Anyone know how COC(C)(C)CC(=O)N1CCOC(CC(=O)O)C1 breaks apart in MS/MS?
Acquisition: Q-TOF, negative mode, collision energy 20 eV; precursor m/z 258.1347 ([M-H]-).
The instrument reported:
258.1352:999 144.0667:994 99.0459:819 131.0711:662 226.1095:293 182.1191:94 142.0872:74 81.0352:54
CCS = 161.5
